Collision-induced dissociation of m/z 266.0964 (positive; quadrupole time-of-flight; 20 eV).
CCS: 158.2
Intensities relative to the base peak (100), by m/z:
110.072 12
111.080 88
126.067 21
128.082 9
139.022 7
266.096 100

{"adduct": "[M+H]+", "neutral_mass": "265.0885", "precursor_ion": "C12H16N3O2S+", "fragments": "139.022 C7H7OS+, 110.072 C5H8N3+", "formula": "C12H15N3O2S", "rdbe": "7", "groups": "sulfone, benzene ring", "smiles": "Cc1ccc(S(=O)(=O)Cc2nnc(C)n2C)cc1"}
